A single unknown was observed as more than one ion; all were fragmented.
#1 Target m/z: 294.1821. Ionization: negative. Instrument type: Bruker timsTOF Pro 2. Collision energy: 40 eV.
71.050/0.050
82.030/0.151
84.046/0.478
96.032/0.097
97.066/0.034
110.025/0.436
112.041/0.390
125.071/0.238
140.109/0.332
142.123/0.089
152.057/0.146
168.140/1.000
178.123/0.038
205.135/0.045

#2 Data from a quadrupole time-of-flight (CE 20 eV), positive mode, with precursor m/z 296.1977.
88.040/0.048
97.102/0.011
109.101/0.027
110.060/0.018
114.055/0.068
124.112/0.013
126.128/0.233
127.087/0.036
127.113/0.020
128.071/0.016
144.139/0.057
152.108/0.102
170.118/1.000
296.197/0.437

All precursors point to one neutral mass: 295.1894 from 294.1821 as [M-H]-, 295.1904 from 296.1977 as [M+H]+.
Proposed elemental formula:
C15H25N3O3
Write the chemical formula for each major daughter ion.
from the [M-H]- precursor, 140.109 C8H14NO-; 125.071 C6H9N2O-; 110.025 C5H4NO2-; 84.046 C4H6NO-; 82.030 C4H4NO-
Annotated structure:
CCc1onc(C)c1NC(=O)N1CCCC(CC)(CO)C1
